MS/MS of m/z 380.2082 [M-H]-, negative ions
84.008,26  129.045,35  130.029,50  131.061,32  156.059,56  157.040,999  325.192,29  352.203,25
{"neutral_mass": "381.2165", "formula": "C21H27N5O2", "fragments": "130.029 C8H4NO-", "smiles": "CC1(C)CN(C(=O)Cc2ccc(-n3cnnn3)cc2)CC2(CC3CCC2C3)O1", "instrument": "Orbitrap ID-X", "collision_energy": "NCE 30%"}
